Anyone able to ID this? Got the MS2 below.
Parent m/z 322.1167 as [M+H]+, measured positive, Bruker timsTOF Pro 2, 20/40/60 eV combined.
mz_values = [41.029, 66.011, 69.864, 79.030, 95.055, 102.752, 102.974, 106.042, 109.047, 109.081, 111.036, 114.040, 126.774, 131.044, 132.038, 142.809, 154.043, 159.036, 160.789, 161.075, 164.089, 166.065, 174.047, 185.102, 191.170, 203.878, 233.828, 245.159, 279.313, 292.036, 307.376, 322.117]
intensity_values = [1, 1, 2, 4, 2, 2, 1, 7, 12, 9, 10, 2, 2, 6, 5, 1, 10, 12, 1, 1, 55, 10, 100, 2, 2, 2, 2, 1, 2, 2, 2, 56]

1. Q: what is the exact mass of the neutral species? 321.1089
2. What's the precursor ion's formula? C16H15F3N3O+
3. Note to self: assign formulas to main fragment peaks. 174.047 C6H6F2N3O+, 159.036 C6H5F2N2O+, 154.043 C6H5FN3O+, 111.036 C5H4FN2+
4. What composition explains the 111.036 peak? C5H4FN2+
5. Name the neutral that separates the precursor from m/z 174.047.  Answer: C10H9F
6. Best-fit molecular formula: C16H14F3N3O
7. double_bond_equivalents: 10
8. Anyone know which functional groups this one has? amide; benzene ring; pyrimidine; aryl fluoride
9. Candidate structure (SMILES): O=C(NC1CCCc2cc(F)ccc21)c1cc(C(F)F)ncn1
